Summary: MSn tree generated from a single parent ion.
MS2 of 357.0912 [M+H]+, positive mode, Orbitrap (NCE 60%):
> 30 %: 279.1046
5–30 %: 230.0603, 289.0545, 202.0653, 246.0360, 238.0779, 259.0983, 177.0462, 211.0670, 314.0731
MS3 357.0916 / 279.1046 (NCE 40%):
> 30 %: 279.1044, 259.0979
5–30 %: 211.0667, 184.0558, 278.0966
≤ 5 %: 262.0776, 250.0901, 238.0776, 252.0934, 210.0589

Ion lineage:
C18H15ClFN4O+, minus C2H3ClO gives C16H12FN4+
formula: C18H14ClFN4O
class: 1,4-benzodiazepines
smiles: COc1cc2c(cc1F)C(c1ccccc1Cl)=NC1=C(C)NNC1=N2
